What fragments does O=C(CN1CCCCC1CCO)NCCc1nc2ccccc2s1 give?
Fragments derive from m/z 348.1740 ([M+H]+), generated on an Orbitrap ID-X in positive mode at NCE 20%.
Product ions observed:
strong (>30%): 142.122 [C8H16NO+] 187.144 [C9H19N2O2+] 348.175 [C18H26N3O2S+]
medium (5-30%): 98.096 [C6H12N+] 105.069 [C8H9+] 162.037 [C9H8NS+] 170.117 [C9H16NO2+] 173.132 179.064 [C9H11N2S+]
